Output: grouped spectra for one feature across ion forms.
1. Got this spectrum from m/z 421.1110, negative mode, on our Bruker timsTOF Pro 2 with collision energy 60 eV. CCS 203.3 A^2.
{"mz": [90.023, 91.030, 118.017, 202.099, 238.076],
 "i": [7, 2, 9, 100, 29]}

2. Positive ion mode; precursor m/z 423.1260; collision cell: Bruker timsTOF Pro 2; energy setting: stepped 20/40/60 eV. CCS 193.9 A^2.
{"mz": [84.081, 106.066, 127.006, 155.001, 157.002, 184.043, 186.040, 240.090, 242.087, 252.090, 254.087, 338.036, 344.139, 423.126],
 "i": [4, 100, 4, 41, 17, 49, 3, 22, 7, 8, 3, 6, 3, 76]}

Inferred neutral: 422.1183 from 421.1110 as [M-H]-; 422.1187 from 423.1260 as [M+H]+
{"formula": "C19H23ClN4O3S", "fragments": "from the [M-H]- precursor, 238.076 C11H13ClN3O-; 202.099 C11H12N3O-; 90.023 C5H2N2-", "smiles": "CS(=O)(=O)Nc1ccc(CNc2ncc(C(=O)N3CCCCC3)cc2Cl)cc1"}
